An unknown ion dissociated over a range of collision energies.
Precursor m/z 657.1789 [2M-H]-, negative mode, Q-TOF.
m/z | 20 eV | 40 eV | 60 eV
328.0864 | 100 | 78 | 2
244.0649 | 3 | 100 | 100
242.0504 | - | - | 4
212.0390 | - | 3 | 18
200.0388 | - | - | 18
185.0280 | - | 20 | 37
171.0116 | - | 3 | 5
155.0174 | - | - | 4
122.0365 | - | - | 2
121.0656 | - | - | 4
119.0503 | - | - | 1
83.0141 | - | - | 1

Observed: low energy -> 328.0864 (C14H18NO6S-) base peak; high energy -> 244.0649 (C10H14NO4S-) base peak.
{"fragments": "328.0864 C14H18NO6S-; 244.0649 C10H14NO4S-; 212.0390 C9H10NO3S-; 200.0388 C8H10NO3S-; 185.0280 C8H9O3S-", "formula": "C14H19NO6S", "name": "2-[4-(2-methoxy-5-methylbenzenesulfonyl)morpholin-2-yl]acetic acid", "smiles": "COc1ccc(C)cc1S(=O)(=O)N1CCOC(CC(=O)O)C1"}
